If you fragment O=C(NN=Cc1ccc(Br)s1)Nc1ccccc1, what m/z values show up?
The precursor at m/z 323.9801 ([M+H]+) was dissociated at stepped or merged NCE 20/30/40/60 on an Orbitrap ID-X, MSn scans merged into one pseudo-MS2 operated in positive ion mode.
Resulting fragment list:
peakList = [
    (323.980,13,"C12H11BrN3OS+"),
    (230.922,14,"C6H4BrN2OS+"),
    (204.943,7,"C5H6BrN2S+"),
    (188.924,4,"C5H4BrNS+"),
    (187.916,10,"C5H3BrNS+"),
    (174.921,5),
    (126.024,4,"C5H6N2S+"),
    (120.044,4,"C7H6NO+"),
    (110.006,9,"C5H4NS+"),
    (108.998,5,"C5H3NS+"),
    (96.003,14),
    (95.049,29),
    (94.065,100,"C6H8N+"),
    (81.987,5,"C4H2S+"),
    (77.038,47,"C6H5+"),
    (51.023,53)
]
